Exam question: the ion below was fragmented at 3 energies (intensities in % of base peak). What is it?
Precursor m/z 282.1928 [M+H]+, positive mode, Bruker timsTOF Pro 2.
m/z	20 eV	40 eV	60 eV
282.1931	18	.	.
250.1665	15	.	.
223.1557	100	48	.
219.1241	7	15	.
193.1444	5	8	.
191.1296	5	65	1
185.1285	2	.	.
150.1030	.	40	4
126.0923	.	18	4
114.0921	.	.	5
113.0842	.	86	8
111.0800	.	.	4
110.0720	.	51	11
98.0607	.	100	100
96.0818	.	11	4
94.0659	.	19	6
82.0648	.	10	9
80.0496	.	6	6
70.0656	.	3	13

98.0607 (C5H8NO+) becomes the base peak at high energy, while 223.1557 (C11H19N4O+) holds that role at low energy.
For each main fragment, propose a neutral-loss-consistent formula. 250.1665 C12H20N5O+; 223.1557 C11H19N4O+; 219.1241 C11H15N4O+; 191.1296 C10H15N4+; 150.1030 C8H12N3+; 126.0923 C7H12NO+; 110.0720 C5H8N3+; 98.0607 C5H8NO+
Molecular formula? C13H23N5O2
Can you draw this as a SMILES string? CCc1nc(CN2CCCC2(COC)C(=O)NC)n[nH]1
